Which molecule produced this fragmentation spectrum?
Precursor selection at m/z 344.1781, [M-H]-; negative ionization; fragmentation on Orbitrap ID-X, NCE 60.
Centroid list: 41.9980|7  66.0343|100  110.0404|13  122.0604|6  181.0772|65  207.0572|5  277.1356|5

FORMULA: C19H24FN3O2
RDBE: 9
SMILES: Fc1ccc(NC(=O)C(CC(C)C)n2cccc2)cc1C(=O)N(C)C
NAME: 2-fluoro-N,N-dimethyl-5-{[4-methyl-2-(1H-pyrrol-1-yl)pentanoyl]amino}benzamide
